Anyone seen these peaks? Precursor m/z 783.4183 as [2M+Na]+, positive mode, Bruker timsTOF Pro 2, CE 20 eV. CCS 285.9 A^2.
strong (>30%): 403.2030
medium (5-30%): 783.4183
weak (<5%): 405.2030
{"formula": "C20H32N2O3S"}
